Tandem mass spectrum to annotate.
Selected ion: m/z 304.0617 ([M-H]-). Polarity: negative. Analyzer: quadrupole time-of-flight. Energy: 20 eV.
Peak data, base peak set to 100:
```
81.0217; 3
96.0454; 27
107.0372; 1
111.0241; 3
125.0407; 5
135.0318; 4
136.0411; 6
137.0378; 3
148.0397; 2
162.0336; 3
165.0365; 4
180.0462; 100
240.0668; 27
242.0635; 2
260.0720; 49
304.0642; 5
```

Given [M-H]-, one obtains M = 304.0617 + 1.0073 = 305.0690 Da.
61 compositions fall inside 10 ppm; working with C15H12FNO5 (-3.2 ppm; RDBE 10).
Working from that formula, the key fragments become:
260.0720 C14H11FNO3-, loss of carbon dioxide (CO2)
240.0668 C14H10NO3-, loss of CHFO2
180.0462 C9H7FNO2-, loss of C6H4O3
165.0365 C9H6FO2-, loss of C6H5NO3
125.0407 C7H6FO-, loss of C8H5NO4
96.0454 C5H6NO-, loss of C10H5FO4
Which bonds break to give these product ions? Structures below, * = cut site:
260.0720 *c1ccc(CNC(=O)C2Cc3cccc(F)c3O2)o1
240.0668 *c1ccc(CNC(=O)C2Cc3cccc(*)c3O2)o1
180.0462 *NC(=O)C1Cc2cccc(F)c2O1
165.0365 *C(=O)C1Cc2cccc(F)c2O1
Spectrum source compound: O=C(O)c1ccc(CNC(=O)C2Cc3cccc(F)c3O2)o1, C15H12FNO5.
